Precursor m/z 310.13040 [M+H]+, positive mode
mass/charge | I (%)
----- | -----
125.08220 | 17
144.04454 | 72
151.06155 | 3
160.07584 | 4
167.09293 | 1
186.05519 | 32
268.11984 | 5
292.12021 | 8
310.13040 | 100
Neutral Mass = 309.1226
Candidate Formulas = C16H15N5O2 (+1.8 ppm), C13H16FN5O3 (-1.9 ppm), C12H23NO6S (-4.8 ppm); 17 CHNOPSFCl formulas within 5 ppm
Formula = C16H15N5O2
Fragments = 292.12021 C16H14N5O+, 268.11984 C14H14N5O+, 186.05519 C11H8NO2+, 144.04454 C9H6NO+, 125.08220 C5H9N4+
Smiles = Cc1onc(-c2ccccc2)c1C(=O)Nc1nncn1C1CC1
Name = N-(4-cyclopropyl-4H-1,2,4-triazol-3-yl)-5-methyl-3-phenyl-1,2-oxazole-4-carboxamide
Instrument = Orbitrap ID-X
Collision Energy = 20% (normalized)
